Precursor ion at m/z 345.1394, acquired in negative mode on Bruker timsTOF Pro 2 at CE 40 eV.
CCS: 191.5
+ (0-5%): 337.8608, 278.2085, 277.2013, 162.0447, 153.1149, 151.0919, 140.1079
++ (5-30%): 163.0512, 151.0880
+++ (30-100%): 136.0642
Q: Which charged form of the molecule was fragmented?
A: [M-H]-
Q: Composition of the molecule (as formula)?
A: C17H22N4O2S
Q: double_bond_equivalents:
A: 9
Q: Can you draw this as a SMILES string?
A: CCc1nc(OC)ccc1NC(=O)N1CCC(c2nc(C)cs2)C1
Q: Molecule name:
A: N-(2-ethyl-6-methoxypyridin-3-yl)-3-(4-methyl-1,3-thiazol-2-yl)pyrrolidine-1-carboxamide
